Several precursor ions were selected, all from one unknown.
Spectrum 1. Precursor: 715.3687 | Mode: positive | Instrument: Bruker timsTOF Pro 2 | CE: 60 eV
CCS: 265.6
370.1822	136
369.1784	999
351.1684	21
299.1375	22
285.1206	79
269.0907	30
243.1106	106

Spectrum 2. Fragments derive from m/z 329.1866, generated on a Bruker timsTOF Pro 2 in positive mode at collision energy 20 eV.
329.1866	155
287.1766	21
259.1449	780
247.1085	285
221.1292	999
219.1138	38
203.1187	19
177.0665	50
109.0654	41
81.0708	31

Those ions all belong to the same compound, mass 346.1897 from 715.3687 as [2M+Na]+; 346.1899 from 329.1866 as [M+H-H2O]+.
Formula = C19H26N2O4
Fragments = from the [M+H-H2O]+ precursor, 259.1449 C15H19N2O2+, 247.1085 C13H15N2O3+, 221.1292 C12H17N2O2+, 177.0665 C9H9N2O2+, 109.0654 C7H9O+
Smiles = CN1C(=O)C(C)(C)COc2ccc(NC(=O)CC3(O)CCCC3)cc21
